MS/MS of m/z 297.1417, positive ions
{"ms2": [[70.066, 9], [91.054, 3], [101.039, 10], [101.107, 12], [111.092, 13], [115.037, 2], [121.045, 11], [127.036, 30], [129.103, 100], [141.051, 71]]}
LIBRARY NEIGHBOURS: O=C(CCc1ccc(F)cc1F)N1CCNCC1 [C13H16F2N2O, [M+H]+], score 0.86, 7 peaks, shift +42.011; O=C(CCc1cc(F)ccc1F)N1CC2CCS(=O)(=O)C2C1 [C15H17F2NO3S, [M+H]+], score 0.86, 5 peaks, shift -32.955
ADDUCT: [M+H]+
CANDIDATE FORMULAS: C15H18F2N2O2 (+2.7 ppm), C20H21Cl (+4.2 ppm), C11H25N2O3PS (+7.0 ppm), C10H21FN4O3S (+8.7 ppm), C14H20N2O5 (-9.4 ppm); 26 CHNOPSFCl formulas within 10 ppm
FORMULA: C15H18F2N2O2
FRAGMENTS: 141.051 C8H7F2+; 129.103 C6H13N2O+; 127.036 C7H5F2+
DIAGNOSTIC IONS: 91.054 = benzyl/tropylium, 70.066 = pyrrolinium (proline/pyrrolidine immonium)
SMILES: CN1CCC(N(C)C(=O)CCc2ccc(F)c(F)c2)C1=O
INSTRUMENT: Bruker timsTOF Pro 2
COLLISION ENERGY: 40 eV
CCS: 160.8
